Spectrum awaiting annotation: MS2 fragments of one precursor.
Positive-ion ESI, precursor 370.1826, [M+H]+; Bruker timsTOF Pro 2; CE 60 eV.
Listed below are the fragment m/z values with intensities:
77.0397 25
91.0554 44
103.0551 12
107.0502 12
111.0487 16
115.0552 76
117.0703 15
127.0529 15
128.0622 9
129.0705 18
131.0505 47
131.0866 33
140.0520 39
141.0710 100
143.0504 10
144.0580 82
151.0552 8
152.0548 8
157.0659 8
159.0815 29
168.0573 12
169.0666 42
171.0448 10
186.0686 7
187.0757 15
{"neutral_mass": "369.1740", "precursor_ion": "C22H25FNO3+", "fragments": "187.0757 C12H11O2+, 140.0520 C7H7FNO+, 111.0487 C6H6FN+", "formula": "C22H24FNO3", "rdbe": "11", "groups": "amide; methoxy; benzene ring; aryl fluoride", "smiles": "COc1ccc(N(C(=O)C2CC23CCOc2ccccc23)C(C)C)cc1F"}
